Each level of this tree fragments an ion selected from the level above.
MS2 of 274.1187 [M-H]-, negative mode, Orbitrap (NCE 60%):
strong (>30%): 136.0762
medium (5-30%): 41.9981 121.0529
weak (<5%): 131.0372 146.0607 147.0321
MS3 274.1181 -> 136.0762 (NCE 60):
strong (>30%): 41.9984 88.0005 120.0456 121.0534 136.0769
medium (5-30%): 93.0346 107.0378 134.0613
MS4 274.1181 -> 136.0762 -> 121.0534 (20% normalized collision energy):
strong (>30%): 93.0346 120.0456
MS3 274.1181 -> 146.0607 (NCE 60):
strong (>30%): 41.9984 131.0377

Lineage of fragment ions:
C14H16N3O3- -(C6H6N2O2)-> C8H10NO- -(CH3)-> C7H7NO-
C14H16N3O3- -(C5H8N2O2)-> C9H8NO-
Question: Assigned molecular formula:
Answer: C14H17N3O3
Question: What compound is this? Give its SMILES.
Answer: CCc1ccc(O)c(NC(=O)CCc2nc(C)no2)c1
